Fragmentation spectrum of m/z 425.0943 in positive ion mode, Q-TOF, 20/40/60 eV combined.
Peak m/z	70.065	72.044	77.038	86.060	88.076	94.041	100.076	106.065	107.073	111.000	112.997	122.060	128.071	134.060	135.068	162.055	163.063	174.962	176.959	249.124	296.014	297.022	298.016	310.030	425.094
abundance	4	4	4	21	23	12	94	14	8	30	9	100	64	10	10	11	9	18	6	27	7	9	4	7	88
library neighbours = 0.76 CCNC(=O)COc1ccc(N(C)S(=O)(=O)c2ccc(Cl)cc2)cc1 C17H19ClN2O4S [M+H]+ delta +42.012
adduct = [M+H]+
neutral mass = 424.0860
candidate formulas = C19H21ClN2O5S (+2.5 ppm), C13H26ClO11P (-7.3 ppm), C16H22Cl2F4O4 (+9.2 ppm), C14H19Cl2FN6O4 (+9.8 ppm); 283 CHNOPSFCl formulas within 10 ppm
formula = C19H21ClN2O5S
fragments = 249.124 C13H17N2O3+; 174.962 C6H4ClO2S+; 128.071 C6H10NO2+; 122.060 C7H8NO+; 111.000 C6H4Cl+; 100.076 C5H10NO+; 88.076 C4H10NO+; 86.060 C4H8NO+
smiles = N1(C(=O)COc2ccc(N(C)S(=O)(=O)c3ccc(Cl)cc3)cc2)CCOCC1
